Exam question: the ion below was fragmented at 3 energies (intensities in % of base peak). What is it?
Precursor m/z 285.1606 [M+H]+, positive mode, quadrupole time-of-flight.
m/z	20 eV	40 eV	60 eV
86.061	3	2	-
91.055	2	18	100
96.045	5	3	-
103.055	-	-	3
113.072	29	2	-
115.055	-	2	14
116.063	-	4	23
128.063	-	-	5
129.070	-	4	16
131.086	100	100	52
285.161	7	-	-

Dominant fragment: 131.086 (C10H11+) at low energy, 91.055 (C7H7+) at high energy.
1. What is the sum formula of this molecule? C17H20N2O2
2. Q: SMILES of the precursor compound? Cc1noc(C)c1NC(=O)CC1CCCc2ccccc21
3. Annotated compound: N-(3,5-dimethyl-1,2-oxazol-4-yl)-2-(1,2,3,4-tetrahydronaphthalen-1-yl)acetamide
